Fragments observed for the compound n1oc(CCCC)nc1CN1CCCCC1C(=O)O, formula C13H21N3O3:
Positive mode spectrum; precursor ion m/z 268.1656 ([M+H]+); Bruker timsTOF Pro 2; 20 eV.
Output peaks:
114.0919 (17), 140.1181 (2), 142.0869 (100), 222.1608 (5), 268.1659 (6)
